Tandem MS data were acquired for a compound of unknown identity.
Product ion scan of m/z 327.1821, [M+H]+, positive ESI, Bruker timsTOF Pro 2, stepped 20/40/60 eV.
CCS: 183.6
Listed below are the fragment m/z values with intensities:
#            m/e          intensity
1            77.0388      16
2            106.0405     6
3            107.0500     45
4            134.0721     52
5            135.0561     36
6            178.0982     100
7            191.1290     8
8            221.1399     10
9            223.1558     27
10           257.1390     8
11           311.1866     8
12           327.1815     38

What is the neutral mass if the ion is [M+H]+? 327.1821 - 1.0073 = 326.1748 Da.
Within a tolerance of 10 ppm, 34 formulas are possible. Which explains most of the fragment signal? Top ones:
C18H22N4O2 +1.7 ppm, 100%
C15H23FN4O3 -1.8 ppm, 98%
C16H27N2O3P -3.4 ppm, 95%
C13H23ClN8 +4.3 ppm, 95%
C11H19FN10O +6.4 ppm, 100%
Coverage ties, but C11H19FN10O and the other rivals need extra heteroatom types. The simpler C18H22N4O2 is right (+1.7 ppm; RDBE 10).
Here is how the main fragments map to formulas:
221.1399 C11H17N4O+, loss of C7H6O
191.1290 C10H15N4+, loss of C8H8O2
178.0982 C9H12N3O+, loss of C9H11NO
135.0561 C7H7N2O+, loss of C11H16N2O
134.0721 C7H8N3+, loss of C11H15NO2
107.0500 C7H7O+, loss of C11H16N4O
77.0388 C6H5+, loss of C12H18N4O2; phenyl
Final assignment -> 1-{1H,4H,5H,6H-cyclopenta[c]pyrazole-3-carbonyl}-3-(2-methoxyphenyl)piperazine, C18H22N4O2, COc1ccccc1C1CN(C(=O)c2n[nH]c3c2CCC3)CCN1
